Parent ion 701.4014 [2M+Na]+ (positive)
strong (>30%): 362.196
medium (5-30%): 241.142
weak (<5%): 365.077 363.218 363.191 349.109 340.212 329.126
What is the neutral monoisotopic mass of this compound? 339.2059. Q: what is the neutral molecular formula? C19H25N5O. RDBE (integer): 10. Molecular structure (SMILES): C1C(c2nc(C3CC3)n[nH]2)C(C2CC2)CN1C(=O)c1[nH]c(C)cc1C. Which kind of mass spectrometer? Bruker timsTOF Pro 2. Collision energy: stepped 20/40/60 eV. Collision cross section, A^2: 268.3.
